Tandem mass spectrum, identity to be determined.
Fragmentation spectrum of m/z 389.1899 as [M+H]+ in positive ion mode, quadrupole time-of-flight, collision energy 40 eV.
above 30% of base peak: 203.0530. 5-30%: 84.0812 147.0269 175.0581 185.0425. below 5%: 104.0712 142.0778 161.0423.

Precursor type [M+H]+; M(neutral) = 389.1899 - 1.0073 = 388.1826 Da.
For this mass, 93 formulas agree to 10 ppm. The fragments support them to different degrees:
C15H27F3N2O6 +1.3 ppm, 99%
C21H28N2O3S +1.4 ppm, 100%
C13H24N8O6 +1.9 ppm, 100%
Equal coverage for C21H28N2O3S and C13H24N8O6 in the MS/MS; the formula we report is C21H28N2O3S (+1.4 ppm, RDBE 9).
Here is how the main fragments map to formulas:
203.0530 C12H11OS+, loss of C9H18N2O2
185.0425 C12H9S+, loss of C9H20N2O3
175.0581 C11H11S+, loss of C10H18N2O3
147.0269 C9H7S+, loss of C12H22N2O3
84.0812 C5H10N+, loss of C16H19NO3S; tetrahydropyridinium (piperidine type)
Parts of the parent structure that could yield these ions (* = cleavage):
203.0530 *C(=O)CCCc1csc2ccccc12
175.0581 *CCCc1csc2ccccc12
147.0269 *Cc1csc2ccccc12
84.0812 *C1CCN(*)CC1
Pretty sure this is 2-({1-[4-(1-benzothiophen-3-yl)butanoyl]piperidin-4-yl}(ethyl)amino)acetic acid, C21H28N2O3S, SMILES CCN(CC(=O)O)C1CCN(C(=O)CCCc2csc3ccccc23)CC1.
